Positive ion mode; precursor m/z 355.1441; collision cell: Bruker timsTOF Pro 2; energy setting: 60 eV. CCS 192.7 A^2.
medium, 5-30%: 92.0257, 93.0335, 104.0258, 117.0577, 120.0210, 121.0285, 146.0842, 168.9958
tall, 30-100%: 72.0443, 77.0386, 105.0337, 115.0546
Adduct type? [M+H]+
What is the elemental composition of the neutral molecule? C15H22N4O4S
Main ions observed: 168.9958 C7H5O3S+, 117.0577 C8H7N+, 105.0337 C7H5O+, 77.0386 C6H5+, 72.0443 C3H6NO+
List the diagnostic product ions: 105.0337 = benzoyl; 77.0386 = phenyl
Tentative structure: C=CCNS(=O)(=O)c1cccc(C(=O)NCCNC(=O)N(C)C)c1
